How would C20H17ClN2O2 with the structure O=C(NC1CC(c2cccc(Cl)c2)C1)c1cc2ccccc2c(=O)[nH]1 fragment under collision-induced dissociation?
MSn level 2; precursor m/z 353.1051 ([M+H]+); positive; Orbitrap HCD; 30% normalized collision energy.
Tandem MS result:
strong (>30%): 190.0499 165.0466 [C10H10Cl+] 162.0549
medium (5-30%): 130.0777 [C10H10+] 129.0698 [C10H9+] 189.0659 [C10H9N2O2+]
weak (<5%): 171.0554 [C10H7N2O+] 172.0397 [C10H6NO2+]
